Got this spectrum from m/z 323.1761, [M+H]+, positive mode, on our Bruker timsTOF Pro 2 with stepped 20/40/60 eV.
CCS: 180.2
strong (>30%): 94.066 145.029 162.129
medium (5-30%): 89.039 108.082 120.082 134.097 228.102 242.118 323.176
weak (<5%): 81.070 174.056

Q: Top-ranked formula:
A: C20H22N2O2
Q: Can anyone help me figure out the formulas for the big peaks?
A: 242.118 C15H16NO2+, 228.102 C14H14NO2+, 162.129 C11H16N+, 145.029 C9H5O2+, 120.082 C8H10N+, 108.082 C7H10N+, 94.066 C6H8N+, 89.039 C7H5+
Q: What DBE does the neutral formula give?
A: 11
Q: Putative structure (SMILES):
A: Cn1cccc1C1CCCCCN1C(=O)c1cc2ccccc2o1
